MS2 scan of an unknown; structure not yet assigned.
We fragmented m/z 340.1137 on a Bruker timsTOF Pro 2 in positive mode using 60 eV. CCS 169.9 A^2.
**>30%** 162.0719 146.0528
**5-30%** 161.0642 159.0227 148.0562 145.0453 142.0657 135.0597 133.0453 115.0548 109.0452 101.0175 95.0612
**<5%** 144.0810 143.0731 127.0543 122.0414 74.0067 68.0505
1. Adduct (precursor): [M+H]+
2. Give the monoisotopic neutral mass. 339.1053
3. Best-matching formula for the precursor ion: C15H19FN3O3S+
4. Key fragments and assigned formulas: 162.0719 C10H9FN+, 148.0562 C9H7FN+, 146.0528 C10H7F+, 145.0453 C10H6F+, 135.0597 C9H8F+
5. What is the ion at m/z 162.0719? C10H9FN+
6. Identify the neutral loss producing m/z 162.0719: C5H10N2O3S
7. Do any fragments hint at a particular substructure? 109.0452 = fluorobenzyl
8. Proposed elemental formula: C15H18FN3O3S
9. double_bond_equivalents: 8
10. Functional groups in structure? alcohol; sulfonamide; benzene ring; pyrrolidine; imidazole; aryl fluoride
11. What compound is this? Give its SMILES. Cc1nc(S(=O)(=O)N2CC(O)CC2c2ccc(F)cc2)cn1C
12. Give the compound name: 1-[(1,2-dimethyl-1H-imidazol-4-yl)sulfonyl]-5-(4-fluorophenyl)pyrrolidin-3-ol
